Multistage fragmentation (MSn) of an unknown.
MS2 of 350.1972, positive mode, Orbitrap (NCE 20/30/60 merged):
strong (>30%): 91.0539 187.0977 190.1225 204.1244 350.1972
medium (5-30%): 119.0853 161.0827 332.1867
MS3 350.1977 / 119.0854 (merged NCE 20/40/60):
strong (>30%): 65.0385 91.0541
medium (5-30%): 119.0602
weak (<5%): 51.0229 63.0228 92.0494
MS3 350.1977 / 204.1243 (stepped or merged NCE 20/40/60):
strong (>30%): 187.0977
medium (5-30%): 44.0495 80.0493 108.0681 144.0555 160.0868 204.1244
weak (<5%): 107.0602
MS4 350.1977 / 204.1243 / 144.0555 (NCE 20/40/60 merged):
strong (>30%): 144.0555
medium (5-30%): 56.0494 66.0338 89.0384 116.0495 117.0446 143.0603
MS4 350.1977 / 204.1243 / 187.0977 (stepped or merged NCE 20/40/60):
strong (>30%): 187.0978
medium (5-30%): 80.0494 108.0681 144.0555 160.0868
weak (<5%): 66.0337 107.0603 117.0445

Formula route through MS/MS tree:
C20H24N5O+, minus C11H13N5O gives C9H11+
C20H24N5O+, minus C10H10O gives C10H14N5+, minus C2H8N2 gives C8H6N3+
C20H24N5O+, minus C10H10O gives C10H14N5+, minus H3N gives C10H11N4+
1. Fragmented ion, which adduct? [M+H]+
2. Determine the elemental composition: C20H23N5O
3. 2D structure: CCC(C(=O)NCCNc1ccc(-n2cccc2)nn1)c1ccccc1
